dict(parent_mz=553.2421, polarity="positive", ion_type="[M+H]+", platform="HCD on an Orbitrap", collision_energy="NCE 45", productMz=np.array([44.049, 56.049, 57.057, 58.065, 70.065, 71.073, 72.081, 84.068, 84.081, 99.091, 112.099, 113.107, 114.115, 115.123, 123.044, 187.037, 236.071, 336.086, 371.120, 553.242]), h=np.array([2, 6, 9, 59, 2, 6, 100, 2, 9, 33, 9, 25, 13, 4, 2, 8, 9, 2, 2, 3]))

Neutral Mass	552.2348
Precursor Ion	C30H32F3N4O3+
Fragments	99.091 C5H11N2+; 72.081 C4H10N+; 58.065 C3H8N+
Formula	C30H31F3N4O3
Rdbe	16
Class	Anilides
Groups	amide; lactam; tertiary amine; benzene ring; piperazine; trifluoromethyl
Smiles	CCN1CCN(Cc2ccc(C(=O)Nc3ccc(C)c(Oc4ccc5c(c4)CC(=O)N5)c3)cc2C(F)(F)F)CC1
Name	DDR1-IN-1
